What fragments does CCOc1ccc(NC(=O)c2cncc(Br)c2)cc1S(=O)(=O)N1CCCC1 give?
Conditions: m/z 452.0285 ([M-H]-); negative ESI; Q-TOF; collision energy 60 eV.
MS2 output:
78.919=100 "Br-"
134.025=89
289.968=22
288.961=14 "C12H6BrN2O2-"
267.044=8 "C11H11N2O4S-"
106.030=7 "C6H4NO-"
304.960=6
267.048=4
149.015=3
210.045=3 "C9H10N2O2S-"
78.035=2 "C5H4N-"
106.034=2 "C3H8NOS-"
Collision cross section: 199.5
